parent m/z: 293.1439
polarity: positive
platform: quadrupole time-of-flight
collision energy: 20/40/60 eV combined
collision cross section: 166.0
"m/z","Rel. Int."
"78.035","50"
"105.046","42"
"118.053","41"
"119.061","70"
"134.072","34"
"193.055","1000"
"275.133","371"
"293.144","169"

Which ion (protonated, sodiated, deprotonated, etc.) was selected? [M+H]+. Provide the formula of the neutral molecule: C14H20N4OS. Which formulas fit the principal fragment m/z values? 275.133 C14H19N4S+; 193.055 C8H9N4S+; 78.035 C5H4N+. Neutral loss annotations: H2O (water) to 275.133. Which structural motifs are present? alcohol; thioether; pyridine. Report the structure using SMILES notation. CCC(O)(CC)CSc1nnc(-c2ccccn2)n1C. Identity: 3-({[4-methyl-5-(pyridin-2-yl)-4H-1,2,4-triazol-3-yl]sulfanyl}methyl)pentan-3-ol.
